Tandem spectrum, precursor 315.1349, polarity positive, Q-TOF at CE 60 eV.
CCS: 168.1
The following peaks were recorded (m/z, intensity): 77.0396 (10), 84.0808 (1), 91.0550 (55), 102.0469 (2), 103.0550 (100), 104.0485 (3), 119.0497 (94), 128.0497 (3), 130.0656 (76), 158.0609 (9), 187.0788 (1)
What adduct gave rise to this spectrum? [M+H]+
What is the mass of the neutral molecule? 314.1267
Label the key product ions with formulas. 158.0609 C10H8NO+, 130.0656 C9H8N+, 128.0497 C9H6N+, 91.0550 C7H7+, 77.0396 C6H5+
Candidate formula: C17H18N2O4
Molecular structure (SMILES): Cc1ccc(-c2ocnc2C(=O)N2CCCC(C(=O)O)C2)cc1
